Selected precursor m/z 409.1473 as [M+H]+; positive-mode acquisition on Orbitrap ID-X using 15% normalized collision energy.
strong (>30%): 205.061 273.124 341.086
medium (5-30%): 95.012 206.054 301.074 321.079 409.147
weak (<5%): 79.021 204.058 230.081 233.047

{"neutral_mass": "408.1409", "formula": "C19H19F3N4O3", "smiles": "C(F)(F)(F)c1ccn(CCN(C(=O)c2cc(-c3ccco3)on2)C2CCCC2)n1"}
